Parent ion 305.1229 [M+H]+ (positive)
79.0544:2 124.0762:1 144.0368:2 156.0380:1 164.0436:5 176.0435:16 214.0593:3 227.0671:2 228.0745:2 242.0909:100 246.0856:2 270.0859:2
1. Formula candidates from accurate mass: C9H16F4N4O3 (-0.8 ppm), C12H15F3N4O2 (+3.0 ppm), C13H24Cl2F2O (-5.3 ppm), C10H23F2N2O2PS (-9.8 ppm); 41 CHNOPSFCl formulas within 10 ppm
2. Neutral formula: C12H15F3N4O2
3. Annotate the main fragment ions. 242.0909 C11H11F3N3+; 176.0435 C6H5F3N3+; 164.0436 C5H5F3N3+
4. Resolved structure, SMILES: NC(=O)CC1(O)CCCN(c2nccc(C(F)(F)F)n2)C1
5. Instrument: Bruker timsTOF Pro 2
6. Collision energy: 40 eV
